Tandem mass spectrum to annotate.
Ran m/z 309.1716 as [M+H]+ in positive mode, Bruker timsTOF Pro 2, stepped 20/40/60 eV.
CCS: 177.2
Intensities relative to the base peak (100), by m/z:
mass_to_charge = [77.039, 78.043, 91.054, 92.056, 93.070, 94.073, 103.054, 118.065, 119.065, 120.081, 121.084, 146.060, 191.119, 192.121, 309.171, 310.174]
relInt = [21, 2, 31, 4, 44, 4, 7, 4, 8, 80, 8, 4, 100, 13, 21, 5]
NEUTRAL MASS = 308.1637
PRECURSOR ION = C18H21N4O+
FRAGMENTS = 191.119 C11H15N2O+; 146.060 C9H8NO+; 120.081 C8H10N+; 118.065 C8H8N+; 103.054 C8H7+; 93.070 C7H9+; 91.054 C7H7+; 77.039 C6H5+
DIAGNOSTIC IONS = 91.054 = benzyl/tropylium, 77.039 = phenyl
FORMULA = C18H20N4O
RDBE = 11
GROUPS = urea; benzene ring; imidazole
SMILES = CCNC(=O)NCc1ccc(Cn2cnc3ccccc32)cc1
